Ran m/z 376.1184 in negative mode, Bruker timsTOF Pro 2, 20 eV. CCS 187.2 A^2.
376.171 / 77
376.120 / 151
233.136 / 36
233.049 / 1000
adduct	[M+HCOO]-
formula	C16H18ClN5O
smiles	C1CCC(O)(Cc2nncn2C)CN1c1ccc(C#N)c(Cl)c1
